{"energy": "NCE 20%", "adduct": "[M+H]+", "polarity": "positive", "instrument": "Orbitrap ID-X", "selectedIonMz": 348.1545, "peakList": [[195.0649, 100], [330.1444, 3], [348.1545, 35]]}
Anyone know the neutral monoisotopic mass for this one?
347.1481
Give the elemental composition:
C17H21N3O5
Interpret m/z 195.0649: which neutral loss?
C7H11N3O
What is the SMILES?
COc1cc(C(=O)NCc2nc(=O)c(C)c(C)[nH]2)cc(OC)c1OC
